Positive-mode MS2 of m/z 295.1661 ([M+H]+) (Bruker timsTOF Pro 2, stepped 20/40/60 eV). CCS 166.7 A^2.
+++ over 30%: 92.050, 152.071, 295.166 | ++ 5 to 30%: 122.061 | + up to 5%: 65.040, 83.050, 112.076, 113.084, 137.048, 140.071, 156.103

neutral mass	294.1580
precursor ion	C15H23N2O4+
fragments	152.071 C8H10NO2+, 122.061 C7H8NO+, 92.050 C6H6N+
formula	C15H22N2O4
rdbe	6
groups	methoxy, tertiary amine, pyridine, morpholine
smiles	COc1ccnc(CN2CCOCC23CCOC3)c1OC
name	6-[(3,4-dimethoxypyridin-2-yl)methyl]-2,9-dioxa-6-azaspiro[4.5]decane
